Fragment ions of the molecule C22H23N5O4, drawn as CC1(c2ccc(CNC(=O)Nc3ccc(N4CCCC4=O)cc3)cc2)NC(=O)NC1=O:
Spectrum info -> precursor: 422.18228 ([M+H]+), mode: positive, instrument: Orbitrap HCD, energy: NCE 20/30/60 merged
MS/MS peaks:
- 69.03342 | 6;
- 91.05414 | 3;
- 105.06981 | 21;
- 115.05422 | 19;
- 117.05736 | 5;
- 117.06982 | 5;
- 121.07600 | 8;
- 132.08073 | 56;
- 145.05223 | 8;
- 159.09159 | 3;
- 160.07564 | 70;
- 175.08671 | 4;
- 176.09449 | 5;
- 177.10219 | 100;
- 203.08142 | 87;
- 220.10808 | 4;
- 317.12833 | 4;
- 334.15489 | 8;
- 379.17604 | 3;
- 422.18171 | 26
